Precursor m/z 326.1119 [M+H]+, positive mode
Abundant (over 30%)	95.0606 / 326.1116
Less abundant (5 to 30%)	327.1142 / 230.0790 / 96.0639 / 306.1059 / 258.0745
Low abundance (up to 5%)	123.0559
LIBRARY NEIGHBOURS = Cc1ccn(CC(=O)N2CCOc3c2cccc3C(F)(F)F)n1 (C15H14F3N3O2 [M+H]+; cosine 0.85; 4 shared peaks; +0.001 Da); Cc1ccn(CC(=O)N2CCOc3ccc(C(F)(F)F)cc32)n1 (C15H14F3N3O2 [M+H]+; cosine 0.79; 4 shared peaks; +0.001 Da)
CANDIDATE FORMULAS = C10H17F6N3S (-0.4 ppm), C11H16N7O3P (-1.8 ppm), C15H14F3N3O2 (+2.5 ppm), C9H16FN5O7 (+3.8 ppm), C18H13F2N3O (+6.0 ppm); 60 CHNOPSFCl formulas within 10 ppm
FORMULA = C15H14F3N3O2
SMILES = CC(C(=O)N1CCOc2c1cccc2C(F)(F)F)n1cccn1
INSTRUMENT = Bruker timsTOF Pro 2
COLLISION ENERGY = 20 eV
CCS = 168.5
